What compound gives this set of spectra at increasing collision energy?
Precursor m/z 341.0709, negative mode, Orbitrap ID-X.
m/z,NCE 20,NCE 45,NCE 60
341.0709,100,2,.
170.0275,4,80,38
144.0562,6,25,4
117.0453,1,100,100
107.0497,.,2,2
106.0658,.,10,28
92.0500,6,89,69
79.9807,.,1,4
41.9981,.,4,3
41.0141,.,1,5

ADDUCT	[M-H]-
FRAGMENTS	170.0275 C7H8NO2S-; 144.0562 C8H6N3-
FORMULA	C16H14N4O3S
SMILES	Cc1ccc(S(=O)(=O)NC(=O)c2cnn(-c3ccccc3)n2)cc1
